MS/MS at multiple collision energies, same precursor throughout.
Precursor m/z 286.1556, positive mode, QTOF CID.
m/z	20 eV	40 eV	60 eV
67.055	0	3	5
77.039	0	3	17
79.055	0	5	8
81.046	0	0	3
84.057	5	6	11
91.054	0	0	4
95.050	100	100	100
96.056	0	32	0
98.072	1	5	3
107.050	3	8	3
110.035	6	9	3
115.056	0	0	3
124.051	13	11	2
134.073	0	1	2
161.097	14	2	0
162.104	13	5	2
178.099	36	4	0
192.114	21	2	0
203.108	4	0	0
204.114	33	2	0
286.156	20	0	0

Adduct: [M+H]+
Fragments: 204.114 C11H14N3O+, 192.114 C10H14N3O+, 178.099 C9H12N3O+, 162.104 C9H12N3+, 124.051 C5H6N3O+, 95.050 C6H7O+, 84.057 C3H6N3+, 77.039 C6H5+
Formula: C16H19N3O2
Smiles: Cc1ccc(Cn2nccc2NC(=O)CC2C=CCC2)o1
